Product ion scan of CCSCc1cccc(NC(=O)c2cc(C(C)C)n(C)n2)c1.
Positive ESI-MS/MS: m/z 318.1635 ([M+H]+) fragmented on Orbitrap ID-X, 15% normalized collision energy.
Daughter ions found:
m/z (Th) | norm. int. | Annotation
151.087 | 98 | C8H11N2O+
214.098 | 26 | C12H12N3O+
256.145 | 999 | C15H18N3O+
318.164 | 158 | C17H24N3OS+
